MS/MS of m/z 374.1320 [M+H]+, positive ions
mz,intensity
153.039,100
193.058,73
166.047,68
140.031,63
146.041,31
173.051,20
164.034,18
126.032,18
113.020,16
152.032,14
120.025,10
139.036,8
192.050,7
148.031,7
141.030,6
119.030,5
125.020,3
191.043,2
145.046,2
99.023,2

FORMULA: C19H17F2N3O3
FRAGMENTS: 193.058 C10H7F2N2+, 173.051 C10H6FN2+, 146.041 C9H5FN+
GROUPS: amide; benzene ring; pyrazole; aryl fluoride
SMILES: n1(-c2ccc(F)cc2F)ccc(COc2cccc(OCC(=O)NC)c2)n1
INSTRUMENT: Bruker timsTOF Pro 2
COLLISION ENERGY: 60 eV
CCS: 176.4
